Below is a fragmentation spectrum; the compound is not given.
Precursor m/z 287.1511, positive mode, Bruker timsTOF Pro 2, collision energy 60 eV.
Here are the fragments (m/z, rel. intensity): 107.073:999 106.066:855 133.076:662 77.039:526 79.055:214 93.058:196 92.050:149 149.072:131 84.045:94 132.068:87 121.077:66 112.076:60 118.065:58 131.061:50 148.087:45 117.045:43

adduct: [M+H]+
precursor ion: C15H19N4O2+
formula: C15H18N4O2
rdbe: 9
groups: lactam; pyridine
smiles: CCN1CC(c2nc(Cc3ccc(C)nc3)no2)CC1=O
